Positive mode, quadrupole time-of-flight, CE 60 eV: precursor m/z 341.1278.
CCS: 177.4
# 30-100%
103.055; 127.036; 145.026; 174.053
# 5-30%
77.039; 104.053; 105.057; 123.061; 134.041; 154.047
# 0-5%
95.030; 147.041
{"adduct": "[M+H]+", "neutral_mass": "340.1199", "formula": "C17H16F4N2O", "rdbe": "9", "smiles": "O=C(CNc1cccc(C(F)(F)F)c1)NCCc1ccc(F)cc1"}
